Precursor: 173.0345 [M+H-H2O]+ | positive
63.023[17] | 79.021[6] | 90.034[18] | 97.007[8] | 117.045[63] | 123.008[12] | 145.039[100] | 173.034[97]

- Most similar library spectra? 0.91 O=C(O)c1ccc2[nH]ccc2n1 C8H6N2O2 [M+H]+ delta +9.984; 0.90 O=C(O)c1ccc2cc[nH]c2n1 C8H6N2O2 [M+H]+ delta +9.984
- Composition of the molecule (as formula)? C9H6N2O3
- Annotate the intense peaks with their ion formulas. 145.039 C8H5N2O+, 117.045 C7H5N2+
- Is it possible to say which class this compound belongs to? Organoheterocyclic compounds > Diazanaphthalenes
- Compound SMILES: O=C(O)c1c[nH]c2ccncc2c1=O
- Best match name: 4-HYDROXY-1,6-NAPHTHYRIDINE-3-CARBOXYLIC ACID
- Instrument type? Orbitrap ID-X, MSn scans merged into one pseudo-MS2
- Energy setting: stepped or merged NCE 20/30/40/60
